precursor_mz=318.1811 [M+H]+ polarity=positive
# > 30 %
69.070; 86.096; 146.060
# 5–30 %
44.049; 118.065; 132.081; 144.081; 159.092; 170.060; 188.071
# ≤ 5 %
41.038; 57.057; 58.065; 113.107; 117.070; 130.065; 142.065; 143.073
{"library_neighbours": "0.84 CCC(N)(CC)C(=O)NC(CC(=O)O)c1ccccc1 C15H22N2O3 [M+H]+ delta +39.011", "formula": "C17H23N3O3", "fragments": "86.096 C5H12N+, 69.070 C5H9+, 44.049 C2H6N+", "smiles": "CCC(C)C(N)C(=O)NC(Cc1c[nH]c2ccccc12)C(=O)O", "name": "isoleucyltryptophan", "instrument": "Orbitrap ID-X", "collision_energy": "60% (normalized)"}
